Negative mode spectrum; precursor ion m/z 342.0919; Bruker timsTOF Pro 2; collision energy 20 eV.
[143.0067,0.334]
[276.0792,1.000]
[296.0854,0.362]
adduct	[M+HCOO]-
neutral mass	297.0932
candidate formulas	C15H17ClFNO2 (+1.7 ppm), C13H16FN3O2S (-3.5 ppm), C10H18Cl2FN5 (+4.6 ppm); 36 CHNOPSFCl formulas within 10 ppm
formula	C15H17ClFNO2
neutral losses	CH2O2 (formic acid from the adduct) to 296.0854
smiles	O=C(Cc1cccc(Cl)c1F)NC1CC12CCOCC2
name	2-(3-chloro-2-fluorophenyl)-N-{6-oxaspiro[2.5]octan-1-yl}acetamide
